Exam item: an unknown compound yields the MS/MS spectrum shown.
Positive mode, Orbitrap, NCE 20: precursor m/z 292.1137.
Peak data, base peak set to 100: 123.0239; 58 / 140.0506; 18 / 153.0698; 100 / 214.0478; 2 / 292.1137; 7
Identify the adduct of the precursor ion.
[M+H-H2O]+
Molecule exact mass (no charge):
309.1165
Precursor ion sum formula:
C19H15FNO+
Key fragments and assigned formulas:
153.0698 C12H9+, 140.0506 C7H7FNO+, 123.0239 C7H4FO+
Composition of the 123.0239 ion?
C7H4FO+
The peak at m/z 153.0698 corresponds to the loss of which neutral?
C7H6FNO
Molecular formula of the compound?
C19H16FNO2
Rings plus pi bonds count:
12
Substructures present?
amide, alcohol, benzene ring, aryl fluoride
Resolved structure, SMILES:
O=C(NCC(O)c1cccc2ccccc12)c1cccc(F)c1
